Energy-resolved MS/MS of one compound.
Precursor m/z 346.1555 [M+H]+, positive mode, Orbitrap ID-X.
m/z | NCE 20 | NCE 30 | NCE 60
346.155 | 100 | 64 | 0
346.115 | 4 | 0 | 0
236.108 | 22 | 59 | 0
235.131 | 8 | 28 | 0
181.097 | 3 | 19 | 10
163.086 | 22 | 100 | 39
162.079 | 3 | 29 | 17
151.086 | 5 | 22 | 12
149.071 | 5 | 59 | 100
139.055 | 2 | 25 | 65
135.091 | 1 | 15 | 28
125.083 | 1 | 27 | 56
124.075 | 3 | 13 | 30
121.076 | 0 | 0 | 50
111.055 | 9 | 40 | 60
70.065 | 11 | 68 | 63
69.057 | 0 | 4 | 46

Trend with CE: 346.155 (C18H21FN3O3+) dominant early, 149.071 (C8H9N2O+) dominant late.
FRAGMENTS: 236.108 C13H15FNO2+; 163.086 C9H11N2O+; 162.079 C9H10N2O+; 151.086 C8H11N2O+; 149.071 C8H9N2O+; 139.055 C8H8FO+; 135.091 C8H11N2+; 125.083 C7H11NO+
FORMULA: C18H20FN3O3
SMILES: Cc1ccc(=O)n(CC2CN(C(=O)C(C)Oc3ccccc3F)C2)n1
